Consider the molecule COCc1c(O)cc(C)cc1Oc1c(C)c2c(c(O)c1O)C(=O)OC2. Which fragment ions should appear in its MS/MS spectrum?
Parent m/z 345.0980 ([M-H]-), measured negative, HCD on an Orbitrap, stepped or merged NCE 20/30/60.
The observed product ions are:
147.0448;8 <C9H7O2->, 149.0241;10 <C8H5O3->
175.0397;18, 177.0188;7 <C9H5O4->
225.0913;9 <C15H13O2->, 241.0861;7 <C15H13O3->
269.0806;27 <C16H13O4->, 285.0754;11 <C16H13O5->
295.0596;10 <C17H11O5->, 313.0701;100 <C17H13O6->
345.0956;36 <C18H17O7->
